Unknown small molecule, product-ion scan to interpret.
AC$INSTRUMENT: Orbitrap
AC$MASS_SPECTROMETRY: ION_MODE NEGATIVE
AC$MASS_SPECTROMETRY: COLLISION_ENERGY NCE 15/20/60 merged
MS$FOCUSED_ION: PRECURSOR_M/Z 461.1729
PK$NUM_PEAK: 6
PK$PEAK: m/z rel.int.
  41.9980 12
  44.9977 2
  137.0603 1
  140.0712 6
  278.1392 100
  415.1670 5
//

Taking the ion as [M+HCOO]-, the neutral mass is 461.1729 - 44.9982 = 416.1747 Da.
Only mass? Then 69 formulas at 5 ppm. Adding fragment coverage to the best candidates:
C22H25FN2O5 -0.1 ppm, 100%
C19H30Cl2N4O2 +0.3 ppm, 100%
C12H23F3N8O5 +0.8 ppm, 100%
C25H24N2O4 +2.6 ppm, 100%
The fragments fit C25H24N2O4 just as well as C22H25FN2O5, but the true formula is C22H25FN2O5 (-0.1 ppm, RDBE 11).
Peak-by-peak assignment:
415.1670 C22H24FN2O5-, loss of formic acid from the adduct (CH2O2)
278.1392 C15H20NO4-, loss of C8H6FNO3
140.0712 C7H10NO2-, loss of C16H16FNO5
41.9980 CNO-, loss of C22H26FNO6; cyanate
Structural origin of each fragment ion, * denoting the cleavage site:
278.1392 *OC1CCCC(NC(=O)c2ccc(OC)cc2OC)C1
The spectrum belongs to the C22H25FN2O5 compound COc1ccc(C(=O)NC2CCCC(OC(=O)Nc3ccc(F)cc3)C2)c(OC)c1.
